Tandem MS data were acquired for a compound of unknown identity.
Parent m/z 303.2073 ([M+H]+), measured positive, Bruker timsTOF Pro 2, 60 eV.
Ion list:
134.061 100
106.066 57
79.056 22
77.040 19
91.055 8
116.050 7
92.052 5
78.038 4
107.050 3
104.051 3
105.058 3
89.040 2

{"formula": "C18H26N2O2", "name": "3-{[2-(2-hydroxycyclohexyl)pyrrolidin-1-yl]methyl}benzamide", "smiles": "NC(=O)c1cccc(CN2CCCC2C2CCCCC2O)c1"}
